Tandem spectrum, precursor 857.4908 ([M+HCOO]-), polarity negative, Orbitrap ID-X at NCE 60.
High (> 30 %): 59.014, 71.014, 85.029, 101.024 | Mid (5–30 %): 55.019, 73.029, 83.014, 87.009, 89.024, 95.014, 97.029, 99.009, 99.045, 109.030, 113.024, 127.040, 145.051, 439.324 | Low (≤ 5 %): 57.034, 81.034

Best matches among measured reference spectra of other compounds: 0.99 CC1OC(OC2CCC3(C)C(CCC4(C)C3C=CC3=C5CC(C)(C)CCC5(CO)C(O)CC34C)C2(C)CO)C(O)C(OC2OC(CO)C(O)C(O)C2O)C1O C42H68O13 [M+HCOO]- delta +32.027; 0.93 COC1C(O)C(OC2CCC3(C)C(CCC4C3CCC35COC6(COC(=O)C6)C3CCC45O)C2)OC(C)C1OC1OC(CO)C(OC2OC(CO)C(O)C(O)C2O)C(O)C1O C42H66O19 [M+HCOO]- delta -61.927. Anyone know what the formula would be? C43H72O14. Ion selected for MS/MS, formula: C44H73O16-. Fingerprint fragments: 113.024 = hexuronic-acid or hexose ring fragment, 59.014 = acetate or sugar cross-ring ion. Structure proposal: COC1C=C2C3CC(C)(C)CCC3(CO)C(O)CC2(C)C2(C)CCC3C(C)(CO)C(OC4OC(C)C(O)C(OC5OC(CO)C(O)C(O)C5O)C4O)CCC3(C)C12. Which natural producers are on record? Bupleurum falcatum, Bupleurum scorzonerifolium, Bupleurum marginatum, Bupleurum chinense.
